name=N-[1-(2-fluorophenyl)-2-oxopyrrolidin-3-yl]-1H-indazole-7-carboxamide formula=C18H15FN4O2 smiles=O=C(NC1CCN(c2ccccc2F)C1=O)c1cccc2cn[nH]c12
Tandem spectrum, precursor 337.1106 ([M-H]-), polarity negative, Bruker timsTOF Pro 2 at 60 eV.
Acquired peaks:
{90.0358, 6};{110.0413, 19} C6H5FN-;{115.0301, 4} C7H3N2-;{116.0386, 2};{116.0499, 2} C8H6N-;{117.0467, 100};{142.0416, 26};{186.0673, 2} C10H8N3O-
CCS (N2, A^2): 179.5
